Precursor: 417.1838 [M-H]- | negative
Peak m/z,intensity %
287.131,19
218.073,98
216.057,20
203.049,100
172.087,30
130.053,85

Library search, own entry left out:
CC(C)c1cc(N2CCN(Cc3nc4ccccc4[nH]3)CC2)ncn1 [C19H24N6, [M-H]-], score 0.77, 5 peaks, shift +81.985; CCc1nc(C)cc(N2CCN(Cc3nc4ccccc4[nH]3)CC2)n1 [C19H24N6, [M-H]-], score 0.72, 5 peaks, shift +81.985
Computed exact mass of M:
418.1917
Which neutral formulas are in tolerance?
C17H30F4N2O3S (-0.6 ppm), C23H23FN6O (-1.6 ppm), C20H29F3N2O2S (+2.1 ppm), C22H27F5O2 (-4.9 ppm); 62 CHNOPSFCl formulas within 5 ppm
Proposed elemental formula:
C23H23FN6O
Total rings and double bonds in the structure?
15
Substructures:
methoxy, tertiary amine, benzene ring, piperazine, imidazole, pyrimidine, aryl fluoride
Elucidated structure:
COc1ccc(-c2ncnc(N3CCN(Cc4nc5ccccc5[nH]4)CC3)c2F)cc1
Instrument:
Orbitrap ID-X
Collision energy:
NCE 60
